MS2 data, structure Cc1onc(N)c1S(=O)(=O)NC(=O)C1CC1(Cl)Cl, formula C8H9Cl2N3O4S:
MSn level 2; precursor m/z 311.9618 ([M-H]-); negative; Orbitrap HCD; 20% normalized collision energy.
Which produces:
134.0354:3 161.0020:13[C4H5N2O3S-] 176.0129:47[C4H6N3O3S-] 176.0452:3 200.0128:3[C6H6N3O3S-] 240.0077:6[C8H6N3O4S-] 275.9845:61[C8H7ClN3O4S-] 311.9613:100[C8H8Cl2N3O4S-]
